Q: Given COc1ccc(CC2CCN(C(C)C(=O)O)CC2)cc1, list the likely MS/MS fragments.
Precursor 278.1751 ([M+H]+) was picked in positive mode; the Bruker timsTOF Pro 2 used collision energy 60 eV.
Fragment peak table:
77.0393,19 C6H5+
78.0468,11 C6H6+
84.0816,5 C5H10N+
91.0548,30 C7H7+
96.0812,26 C6H10N+
103.0547,5 C8H7+
105.0704,4 C8H9+
110.0971,5 C7H12N+
111.1047,6 C7H13N+
112.1125,4 C7H14N+
115.0549,5 C9H7+
117.0702,6 C9H9+
121.0652,100 C8H9O+
128.0625,5 C10H8+
129.0700,4 C10H9+
131.0498,6 C9H7O+
145.0651,6 C10H9O+
146.0728,6 C10H10O+
147.0808,7 C10H11O+
Collision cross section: 172.5
